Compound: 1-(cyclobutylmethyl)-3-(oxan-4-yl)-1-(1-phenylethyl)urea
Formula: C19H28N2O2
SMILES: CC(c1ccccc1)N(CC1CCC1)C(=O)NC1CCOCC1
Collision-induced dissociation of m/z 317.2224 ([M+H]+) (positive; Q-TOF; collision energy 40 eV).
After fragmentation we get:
Abundant [> 30 %]: 105.0703 [C8H9+]
Less abundant [5–30 %]: 79.0544 [C6H7+], 103.0548 [C8H7+]
Low abundance [≤ 5 %]: 77.0388 [C6H5+], 85.0649 [C5H9O+], 102.0919 [C5H12NO+]
Collision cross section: 176.4
